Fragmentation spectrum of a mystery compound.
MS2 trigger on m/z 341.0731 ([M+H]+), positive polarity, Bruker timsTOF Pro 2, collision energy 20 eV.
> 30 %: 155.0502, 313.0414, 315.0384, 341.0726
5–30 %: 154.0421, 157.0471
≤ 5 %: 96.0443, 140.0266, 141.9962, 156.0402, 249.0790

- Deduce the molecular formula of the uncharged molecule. C15H17ClN2O3S
- Please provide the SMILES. CCOc1ccncc1S(=O)(=O)N(CC)c1ccccc1Cl
